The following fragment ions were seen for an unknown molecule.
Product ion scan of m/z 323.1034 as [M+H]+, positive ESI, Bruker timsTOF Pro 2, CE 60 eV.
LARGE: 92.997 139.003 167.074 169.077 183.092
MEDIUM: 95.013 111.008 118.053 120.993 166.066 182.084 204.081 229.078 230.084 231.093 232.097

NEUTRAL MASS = 322.0954
PRECURSOR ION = C18H15N2O4+
FRAGMENTS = 231.093 C16H11N2+; 183.092 C12H11N2+; 182.084 C12H10N2+; 167.074 C12H9N+; 166.066 C12H8N+; 139.003 C6H3O4+; 120.993 C6HO3+; 92.997 C5HO2+
FORMULA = C18H14N2O4
RDBE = 13
GROUPS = carboxylic acid, amide, aniline nitrogen, benzene ring, furan
SMILES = O=C(O)c1coc(C(=O)Nc2ccccc2Nc2ccccc2)c1
NAME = 5-{[2-(phenylamino)phenyl]carbamoyl}furan-3-carboxylic acid
